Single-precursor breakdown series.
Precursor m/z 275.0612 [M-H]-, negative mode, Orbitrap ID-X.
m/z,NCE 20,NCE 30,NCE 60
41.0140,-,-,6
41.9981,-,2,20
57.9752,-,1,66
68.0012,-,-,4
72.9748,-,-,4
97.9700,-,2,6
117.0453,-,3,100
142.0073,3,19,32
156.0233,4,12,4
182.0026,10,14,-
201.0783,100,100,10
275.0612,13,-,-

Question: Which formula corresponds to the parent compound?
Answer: C12H12N4O2S
Question: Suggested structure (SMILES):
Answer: Cc1n[nH]c(SCC(=O)Nc2ccccc2)nc1=O
